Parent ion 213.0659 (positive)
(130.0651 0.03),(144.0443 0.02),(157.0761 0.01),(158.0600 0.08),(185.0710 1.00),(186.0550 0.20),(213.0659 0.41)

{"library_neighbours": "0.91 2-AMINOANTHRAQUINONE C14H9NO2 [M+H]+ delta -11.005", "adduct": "[M+H]+", "neutral_mass": "212.0586", "formula": "C12H8N2O2", "neutral_losses": "CO (carbon monoxide) to 185.0710", "smiles": "Nc1cc2nc3ccccc3oc-2cc1=O", "name": "2-Amino-3H-phenoxazin-3-one", "instrument": "Orbitrap ID-X", "collision_energy": "45% (normalized)"}
